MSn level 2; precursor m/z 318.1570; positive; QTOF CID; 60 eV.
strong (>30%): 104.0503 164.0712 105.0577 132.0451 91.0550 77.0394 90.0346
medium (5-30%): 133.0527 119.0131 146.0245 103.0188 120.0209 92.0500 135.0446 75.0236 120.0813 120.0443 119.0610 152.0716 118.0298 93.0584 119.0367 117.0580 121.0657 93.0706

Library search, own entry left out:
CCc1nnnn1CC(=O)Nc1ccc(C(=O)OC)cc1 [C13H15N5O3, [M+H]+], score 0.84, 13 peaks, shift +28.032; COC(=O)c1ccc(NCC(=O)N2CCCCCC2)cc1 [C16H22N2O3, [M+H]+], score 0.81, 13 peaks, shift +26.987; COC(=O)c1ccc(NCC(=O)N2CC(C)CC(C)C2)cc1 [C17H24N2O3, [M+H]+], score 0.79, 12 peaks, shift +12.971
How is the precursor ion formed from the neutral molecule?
[M+H]+
Proposed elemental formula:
C15H19N5O3
Assigned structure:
COC(=O)c1ccc(NC(=O)Cn2nnnc2C(C)(C)C)cc1
